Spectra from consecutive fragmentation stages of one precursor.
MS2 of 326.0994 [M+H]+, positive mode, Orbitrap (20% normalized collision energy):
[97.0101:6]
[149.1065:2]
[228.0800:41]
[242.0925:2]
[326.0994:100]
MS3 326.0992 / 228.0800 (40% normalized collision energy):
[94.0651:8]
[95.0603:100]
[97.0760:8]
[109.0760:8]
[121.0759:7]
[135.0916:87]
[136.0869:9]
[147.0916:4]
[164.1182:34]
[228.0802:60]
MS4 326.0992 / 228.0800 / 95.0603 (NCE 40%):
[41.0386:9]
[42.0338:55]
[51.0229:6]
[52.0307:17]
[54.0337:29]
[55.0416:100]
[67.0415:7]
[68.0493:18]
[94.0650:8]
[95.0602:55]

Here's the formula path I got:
C14H20N3O2S2+, minus C5H6S gives C9H14N3O2S+, minus C4H7NO2S gives C5H7N2+
Empirical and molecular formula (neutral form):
C14H19N3O2S2
Give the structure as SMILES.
Cc1ccc(S(=O)(=O)N2CCCC(c3ccn(C)n3)C2)s1
